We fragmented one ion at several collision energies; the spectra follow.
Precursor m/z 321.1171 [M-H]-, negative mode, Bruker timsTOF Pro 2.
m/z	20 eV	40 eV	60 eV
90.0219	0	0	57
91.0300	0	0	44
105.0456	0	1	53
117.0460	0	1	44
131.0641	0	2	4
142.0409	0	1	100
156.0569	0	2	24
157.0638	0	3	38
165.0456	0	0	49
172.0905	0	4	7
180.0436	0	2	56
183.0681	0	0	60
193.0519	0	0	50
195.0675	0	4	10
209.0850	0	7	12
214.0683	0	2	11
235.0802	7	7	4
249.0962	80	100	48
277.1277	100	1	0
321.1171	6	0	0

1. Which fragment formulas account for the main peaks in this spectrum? 277.1277 C14H15F2N4-; 249.0962 C12H11F2N4-; 183.0681 C10H7N4-; 117.0460 C7H5N2-; 105.0456 C6H5N2-; 91.0300 C5H3N2-; 90.0219 C5H2N2-
2. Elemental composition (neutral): C15H16F2N4O2
3. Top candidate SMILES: c1(C(=O)O)cnc(C=Cc2cn(C)nc2C(F)F)nc1C(C)C
